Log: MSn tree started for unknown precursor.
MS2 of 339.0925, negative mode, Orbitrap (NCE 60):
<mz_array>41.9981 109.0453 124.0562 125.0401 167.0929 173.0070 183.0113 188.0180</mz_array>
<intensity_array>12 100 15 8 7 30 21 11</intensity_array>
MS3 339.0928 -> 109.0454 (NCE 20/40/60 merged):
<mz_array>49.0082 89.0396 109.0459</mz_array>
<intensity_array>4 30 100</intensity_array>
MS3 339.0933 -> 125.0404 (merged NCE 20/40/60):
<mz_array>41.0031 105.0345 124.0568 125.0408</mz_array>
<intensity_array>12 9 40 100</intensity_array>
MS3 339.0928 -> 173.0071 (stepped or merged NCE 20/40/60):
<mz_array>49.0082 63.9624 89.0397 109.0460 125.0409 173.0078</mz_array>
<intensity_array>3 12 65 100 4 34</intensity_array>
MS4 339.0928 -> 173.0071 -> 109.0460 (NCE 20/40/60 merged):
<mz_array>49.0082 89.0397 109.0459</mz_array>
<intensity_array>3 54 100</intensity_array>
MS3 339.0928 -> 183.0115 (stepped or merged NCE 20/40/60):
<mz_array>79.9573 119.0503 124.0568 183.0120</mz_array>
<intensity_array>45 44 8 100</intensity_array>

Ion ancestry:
C14H16FN4O3S- -(C7H10N4O3S)-> C7H6F-
ADDUCT: [M-H]-
FORMULA: C14H17FN4O3S
SMILES: Cc1cc(F)cc(S(=O)(=O)N2CCCC(c3n[nH]c(=O)[nH]3)C2)c1
